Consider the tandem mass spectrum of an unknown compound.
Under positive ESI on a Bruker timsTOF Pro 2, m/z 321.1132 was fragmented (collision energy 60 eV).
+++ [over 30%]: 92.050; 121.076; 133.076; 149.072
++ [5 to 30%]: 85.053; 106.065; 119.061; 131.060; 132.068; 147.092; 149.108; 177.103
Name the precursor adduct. [M+H]+. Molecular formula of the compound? C13H16N6O2S. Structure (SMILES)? O=C(NCc1cccnc1N1CCOCC1)Nc1nncs1. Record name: 1-{[2-(morpholin-4-yl)pyridin-3-yl]methyl}-3-(1,3,4-thiadiazol-2-yl)urea.
